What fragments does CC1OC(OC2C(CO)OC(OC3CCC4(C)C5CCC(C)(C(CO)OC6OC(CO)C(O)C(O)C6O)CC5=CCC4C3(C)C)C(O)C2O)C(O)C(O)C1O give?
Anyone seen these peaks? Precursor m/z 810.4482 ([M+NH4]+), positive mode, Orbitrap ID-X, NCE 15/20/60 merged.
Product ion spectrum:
productMz = [305.248, 323.259, 309.118, 287.237, 85.028, 129.054, 147.065, 269.227, 71.049, 81.070, 273.097, 469.316]
intensity = [999, 789, 432, 391, 303, 272, 204, 200, 180, 130, 123, 114]
ann = ["C20H33O2+", "C20H35O3+", "C12H21O9+", "C20H31O+", "C4H5O2+", "C6H9O3+", "C6H11O4+", "C20H29+", "C4H7O+", "C6H9+", "C12H17O7+", "C26H45O7+"]
